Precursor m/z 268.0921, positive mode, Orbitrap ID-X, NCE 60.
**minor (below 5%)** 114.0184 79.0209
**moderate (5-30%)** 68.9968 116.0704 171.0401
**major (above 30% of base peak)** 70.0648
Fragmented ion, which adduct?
[M+H]+
Formula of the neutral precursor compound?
C11H13N3O5
Which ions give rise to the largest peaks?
116.0704 C5H10NO2+, 114.0184 C4H4NO3+, 70.0648 C4H8N+, 68.9968 C3HO2+
Give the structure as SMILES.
Cn1c(=O)[nH]cc(C(=O)N2CCCC2C(=O)O)c1=O
